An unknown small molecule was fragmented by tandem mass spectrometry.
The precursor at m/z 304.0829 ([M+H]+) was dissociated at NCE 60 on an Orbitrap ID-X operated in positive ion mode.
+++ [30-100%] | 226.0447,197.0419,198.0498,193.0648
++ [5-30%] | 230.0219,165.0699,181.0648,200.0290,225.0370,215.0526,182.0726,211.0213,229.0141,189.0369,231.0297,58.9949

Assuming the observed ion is [M+H]+, M is 304.0829 - 1.0073 = 303.0756 Da.
Against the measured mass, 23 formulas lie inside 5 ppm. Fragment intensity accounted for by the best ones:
C8H19ClFN5S2 +0.6 ppm, 57%
C10H16F3NO4S +1.4 ppm, 80%
C16H17NOS2 +1.5 ppm, 100%
C11H12F3N5S -3.1 ppm, 36%
Assigned: C16H17NOS2; ppm error +1.5; rings + double bonds 9.
Fragment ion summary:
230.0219 C13H10S2+, loss of C3H8NO
226.0447 C14H10OS+, loss of C2H8NS
200.0290 C12H8OS+, loss of C4H10NS
198.0498 C13H10S+, loss of C3H8NOS
197.0419 C13H9S+, loss of C3H9NOS
Assigned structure Cc1sc(CN(C)C)c2c1C(=O)c1ccccc1CS2; molecular formula C16H17NOS2.
